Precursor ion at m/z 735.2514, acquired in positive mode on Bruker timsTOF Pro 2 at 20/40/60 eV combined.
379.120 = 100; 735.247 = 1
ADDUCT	[2M+Na]+
FORMULA	C18H20N4O2S
